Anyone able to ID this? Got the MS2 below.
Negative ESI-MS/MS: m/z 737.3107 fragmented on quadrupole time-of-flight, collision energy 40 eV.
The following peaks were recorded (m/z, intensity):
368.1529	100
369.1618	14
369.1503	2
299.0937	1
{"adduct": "[2M-H]-", "neutral_mass": "369.1601", "precursor_ion": "C38H39F2N10O4-", "fragments": "368.1529 C19H19FN5O2-", "formula": "C19H20FN5O2", "rdbe": "12", "groups": "amide, aniline nitrogen, benzene ring, pyridine, piperazine, pyrazole, aryl fluoride", "smiles": "C1CN(C(=O)c2cc(C)nc3c2c(=O)[nH]n3C)CCN1c1ccc(F)cc1"}
